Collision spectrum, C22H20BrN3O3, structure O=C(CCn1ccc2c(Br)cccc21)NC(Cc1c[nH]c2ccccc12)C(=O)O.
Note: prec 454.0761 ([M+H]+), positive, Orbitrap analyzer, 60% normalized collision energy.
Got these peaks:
(207.976,999)
(188.071,107)
(170.060,112)
(160.076,24)
(159.092,197)
(158.084,26)
(146.060,278)
(144.081,75)
(142.065,43)
(132.081,140)
(130.065,443)
(129.057,165)
(118.065,89)
